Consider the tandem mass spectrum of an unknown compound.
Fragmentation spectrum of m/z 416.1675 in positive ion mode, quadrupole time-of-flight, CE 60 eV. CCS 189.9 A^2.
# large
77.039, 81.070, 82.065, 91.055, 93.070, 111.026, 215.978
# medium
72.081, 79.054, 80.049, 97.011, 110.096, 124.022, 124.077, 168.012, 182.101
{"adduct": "[M+H]+", "formula": "C18H29N3O4S2", "smiles": "C(Cc1ccc(S(=O)(=O)N(CC)CC)s1)NC(=O)N1CCC2(CCO2)CC1"}
